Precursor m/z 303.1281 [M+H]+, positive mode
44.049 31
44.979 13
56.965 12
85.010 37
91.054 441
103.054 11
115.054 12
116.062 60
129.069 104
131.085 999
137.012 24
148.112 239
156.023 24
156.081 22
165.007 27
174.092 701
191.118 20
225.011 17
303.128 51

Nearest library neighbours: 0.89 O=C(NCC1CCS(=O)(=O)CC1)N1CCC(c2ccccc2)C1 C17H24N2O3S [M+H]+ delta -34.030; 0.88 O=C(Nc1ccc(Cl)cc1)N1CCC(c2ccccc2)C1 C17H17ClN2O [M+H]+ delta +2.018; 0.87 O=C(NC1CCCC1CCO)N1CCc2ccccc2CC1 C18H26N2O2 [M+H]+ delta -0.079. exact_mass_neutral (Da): 302.1201. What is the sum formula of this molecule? C15H18N4OS. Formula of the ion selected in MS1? C15H19N4OS+. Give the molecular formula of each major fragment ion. 174.092 C11H12NO+; 148.112 C10H14N+; 131.085 C10H11+; 129.069 C10H9+; 116.062 C9H8+; 91.054 C7H7+; 44.049 C2H6N+. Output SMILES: CC(NC(=O)N1Cc2ccccc2CC1C)c1csnn1. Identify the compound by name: 3-methyl-N-[1-(1,2,3-thiadiazol-4-yl)ethyl]-1,2,3,4-tetrahydroisoquinoline-2-carboxamide. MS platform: Orbitrap ID-X. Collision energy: merged NCE 20/30/60.
